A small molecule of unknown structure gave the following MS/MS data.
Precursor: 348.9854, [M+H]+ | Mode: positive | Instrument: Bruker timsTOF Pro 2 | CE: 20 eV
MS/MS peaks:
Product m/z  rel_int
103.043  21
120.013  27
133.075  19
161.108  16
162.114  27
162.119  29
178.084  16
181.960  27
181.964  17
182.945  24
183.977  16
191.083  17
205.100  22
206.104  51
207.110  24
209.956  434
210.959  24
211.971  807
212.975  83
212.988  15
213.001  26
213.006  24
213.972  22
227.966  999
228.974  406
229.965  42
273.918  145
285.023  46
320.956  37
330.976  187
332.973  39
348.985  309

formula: C11H13BrN2O4S
name: 5-[(azetidine-1-sulfonyl)amino]-3-bromo-2-methylbenzoic acid
smiles: Cc1c(Br)cc(NS(=O)(=O)N2CCC2)cc1C(=O)O
